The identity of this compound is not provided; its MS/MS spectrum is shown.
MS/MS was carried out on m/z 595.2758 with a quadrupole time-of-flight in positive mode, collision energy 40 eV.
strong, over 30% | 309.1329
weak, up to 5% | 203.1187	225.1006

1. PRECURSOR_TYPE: [2M+Na]+
2. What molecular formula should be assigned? C15H18N4O2
3. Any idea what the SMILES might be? Cc1nc(C2(NC(=O)c3ccccn3)CCCCC2)no1
